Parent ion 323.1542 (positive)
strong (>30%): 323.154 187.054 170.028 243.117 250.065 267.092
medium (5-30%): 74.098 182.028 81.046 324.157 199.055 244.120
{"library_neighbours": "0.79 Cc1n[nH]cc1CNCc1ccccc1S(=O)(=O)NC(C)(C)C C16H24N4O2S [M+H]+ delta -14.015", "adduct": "[M+H]+", "neutral_mass": "322.1463", "candidate_formulas": "C16H28Cl2O2 (+0.9 ppm), C15H22N4O2S (+1.8 ppm), C15H19FN4O3 (+8.7 ppm), C18H24FO2P (-8.9 ppm); 37 CHNOPSFCl formulas within 10 ppm", "formula": "C15H22N4O2S", "smiles": "C(C)(C)(C)NS(=O)(=O)c1ccccc1CNCc1ncc[nH]1", "name": "N-tert-butyl-2-({[(1H-imidazol-2-yl)methyl]amino}methyl)benzene-1-sulfonamide", "instrument": "Bruker timsTOF Pro 2", "collision_energy": "20 eV", "ccs": "173.7"}
